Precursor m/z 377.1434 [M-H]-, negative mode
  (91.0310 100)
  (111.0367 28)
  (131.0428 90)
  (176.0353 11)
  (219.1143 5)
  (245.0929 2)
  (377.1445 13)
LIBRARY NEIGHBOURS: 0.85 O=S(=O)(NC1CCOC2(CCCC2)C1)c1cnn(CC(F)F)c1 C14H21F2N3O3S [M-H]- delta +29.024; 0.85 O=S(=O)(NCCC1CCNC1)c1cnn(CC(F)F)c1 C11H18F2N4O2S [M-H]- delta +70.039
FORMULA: C18H20F2N4O3
GROUPS: amide; benzene ring; morpholine; pyrazole
SMILES: Cc1ccc(NC(=O)c2cn(C)nc2C(F)F)cc1C(=O)N1CCOCC1
INSTRUMENT: Bruker timsTOF Pro 2
COLLISION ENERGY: 40 eV
CCS: 193.2
